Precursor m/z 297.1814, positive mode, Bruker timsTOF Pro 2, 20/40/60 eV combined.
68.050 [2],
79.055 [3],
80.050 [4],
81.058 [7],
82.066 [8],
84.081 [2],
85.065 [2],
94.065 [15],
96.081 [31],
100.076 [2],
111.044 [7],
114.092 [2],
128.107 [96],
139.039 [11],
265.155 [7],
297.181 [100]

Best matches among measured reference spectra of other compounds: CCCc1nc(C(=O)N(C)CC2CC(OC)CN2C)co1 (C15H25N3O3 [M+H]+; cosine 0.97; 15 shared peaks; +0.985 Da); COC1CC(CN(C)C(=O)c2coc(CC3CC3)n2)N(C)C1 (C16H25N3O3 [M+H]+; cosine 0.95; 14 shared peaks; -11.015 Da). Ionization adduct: [M+H]+. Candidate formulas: C15H24N2O4 (+1.7 ppm), C16H20N6 (-2.8 ppm), C18H23F3 (-3.6 ppm), C13H29FN2S2 (-5.0 ppm); 21 CHNOPSFCl formulas within 10 ppm. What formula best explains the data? C15H24N2O4. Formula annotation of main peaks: 139.039 C7H7O3+; 128.107 C7H14NO+; 96.081 C6H10N+; 94.065 C6H8N+; 82.066 C5H8N+. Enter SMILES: COCc1ccc(C(=O)N(C)CC2CC(OC)CN2C)o1.
